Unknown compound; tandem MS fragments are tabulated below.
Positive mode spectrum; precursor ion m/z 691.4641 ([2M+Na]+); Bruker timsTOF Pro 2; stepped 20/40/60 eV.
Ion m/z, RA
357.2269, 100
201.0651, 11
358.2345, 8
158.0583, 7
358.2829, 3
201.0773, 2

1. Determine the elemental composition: C18H30N4O2
2. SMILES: CCN(CC)C1CCN(C(=O)NCc2c(C)cc(C)[nH]c2=O)CC1
